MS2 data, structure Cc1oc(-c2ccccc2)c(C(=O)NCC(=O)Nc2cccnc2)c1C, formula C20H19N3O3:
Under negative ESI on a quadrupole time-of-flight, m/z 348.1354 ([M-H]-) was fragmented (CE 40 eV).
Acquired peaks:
93.0461 (100) <C5H5N2->
129.0705 (9) <C10H9->
148.0518 (7) <C7H6N3O->
171.0814 (38) <C12H11O->
176.0470 (15) <C8H6N3O2->
183.0761 (3)
184.0761 (3) <C12H10NO->
198.0920 (3) <C13H12NO->
208.0764 (2) <C14H10NO->
211.0633 (2) <C13H9NO2->
226.0877 (10) <C14H12NO2->
254.0830 (21) <C15H12NO3->
